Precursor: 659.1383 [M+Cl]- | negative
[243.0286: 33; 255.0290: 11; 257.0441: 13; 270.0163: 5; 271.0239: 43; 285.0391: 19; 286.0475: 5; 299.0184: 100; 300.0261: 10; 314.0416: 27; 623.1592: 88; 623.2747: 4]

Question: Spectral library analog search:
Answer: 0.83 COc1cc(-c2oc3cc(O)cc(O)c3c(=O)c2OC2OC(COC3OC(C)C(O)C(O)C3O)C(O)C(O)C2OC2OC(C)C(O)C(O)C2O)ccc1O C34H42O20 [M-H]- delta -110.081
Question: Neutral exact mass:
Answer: 624.1690
Question: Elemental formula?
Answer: C28H32O16
Question: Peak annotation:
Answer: 623.1592 C28H31O16-, 286.0475 C15H10O6-, 271.0239 C14H7O6-, 270.0163 C14H6O6-, 255.0290 C14H7O5-
Question: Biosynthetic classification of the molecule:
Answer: Shikimates and Phenylpropanoids > Flavonoids
Question: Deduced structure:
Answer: COc1cc(-c2oc3cc(O)cc(O)c3c(=O)c2OC2OC(CO)C(O)C(O)C2OC2OC(C)C(O)C(O)C2O)ccc1O
Question: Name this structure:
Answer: Isorhamnetin 3-neohesperidoside
Question: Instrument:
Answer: Orbitrap ID-X
Question: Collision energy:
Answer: NCE 15/20/60 merged
